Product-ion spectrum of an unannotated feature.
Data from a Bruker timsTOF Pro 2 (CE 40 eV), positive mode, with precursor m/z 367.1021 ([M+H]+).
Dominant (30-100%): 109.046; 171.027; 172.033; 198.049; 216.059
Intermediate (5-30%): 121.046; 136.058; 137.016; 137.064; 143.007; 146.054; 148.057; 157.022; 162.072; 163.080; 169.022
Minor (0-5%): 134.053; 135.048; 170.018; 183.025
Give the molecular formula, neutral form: C18H17ClF2N2O2
So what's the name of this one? 2-(3-chloro-4-fluorophenyl)-N-[(4-fluorophenyl)methyl]morpholine-4-carboxamide
Structure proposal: O=C(NCc1ccc(F)cc1)N1CCOC(c2ccc(F)c(Cl)c2)C1
